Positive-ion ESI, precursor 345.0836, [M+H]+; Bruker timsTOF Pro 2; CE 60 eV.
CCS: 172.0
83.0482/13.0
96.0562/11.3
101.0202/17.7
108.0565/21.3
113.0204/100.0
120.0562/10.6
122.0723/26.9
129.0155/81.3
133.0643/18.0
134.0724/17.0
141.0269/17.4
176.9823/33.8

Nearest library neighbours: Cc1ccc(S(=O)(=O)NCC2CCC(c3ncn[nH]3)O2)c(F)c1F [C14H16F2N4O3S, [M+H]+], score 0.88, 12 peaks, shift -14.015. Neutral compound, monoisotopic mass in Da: 344.0755. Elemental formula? C13H14F2N4O3S. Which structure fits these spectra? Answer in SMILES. O=S(=O)(NCC1CCC(c2ncn[nH]2)O1)c1ccc(F)cc1F. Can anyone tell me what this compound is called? 2,4-difluoro-N-{[(2R,5S)-5-(1H-1,2,4-triazol-5-yl)oxolan-2-yl]methyl}benzene-1-sulfonamide.
